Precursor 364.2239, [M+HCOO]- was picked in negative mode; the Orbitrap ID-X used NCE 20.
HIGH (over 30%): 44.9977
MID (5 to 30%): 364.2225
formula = C18H29N3O2
rdbe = 6
smiles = CC(=O)N1CCC(NC(=O)NC23CC4CC(CC(C4)C2)C3)CC1
